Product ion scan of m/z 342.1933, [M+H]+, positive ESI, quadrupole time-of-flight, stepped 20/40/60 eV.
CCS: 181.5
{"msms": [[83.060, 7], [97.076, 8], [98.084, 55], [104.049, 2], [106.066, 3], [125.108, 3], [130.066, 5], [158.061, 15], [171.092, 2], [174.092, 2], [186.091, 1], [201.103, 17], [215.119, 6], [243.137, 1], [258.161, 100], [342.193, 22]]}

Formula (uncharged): C18H23N5O2. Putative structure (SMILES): Cc1nnc(CN2CCN(C3CCN(c4ccccc4)C3=O)CC2)o1.
